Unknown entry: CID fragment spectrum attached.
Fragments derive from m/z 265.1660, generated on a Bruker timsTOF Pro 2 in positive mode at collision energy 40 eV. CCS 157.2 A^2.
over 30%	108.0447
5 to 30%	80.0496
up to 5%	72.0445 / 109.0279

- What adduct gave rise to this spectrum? [M+H]+
- Identify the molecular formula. C13H20N4O2
- Deduced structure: N1(C(=O)N(C)C)CCN(C(=O)c2cccn2C)CC1
